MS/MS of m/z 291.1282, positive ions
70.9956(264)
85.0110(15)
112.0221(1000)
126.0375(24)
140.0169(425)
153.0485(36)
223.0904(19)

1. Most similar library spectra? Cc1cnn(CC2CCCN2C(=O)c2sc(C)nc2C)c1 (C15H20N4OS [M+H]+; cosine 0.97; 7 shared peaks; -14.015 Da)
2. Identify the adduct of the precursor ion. [M+H]+
3. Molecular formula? C14H18N4OS
4. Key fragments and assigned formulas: 153.0485 C7H9N2S+, 140.0169 C6H6NOS+, 112.0221 C5H6NS+
5. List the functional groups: amide, pyrrolidine, pyrazole, thiazole
6. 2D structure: Cc1nc(C)c(C(=O)N2CCCC2Cn2cccn2)s1
7. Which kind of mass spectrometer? Bruker timsTOF Pro 2
8. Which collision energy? 60 eV
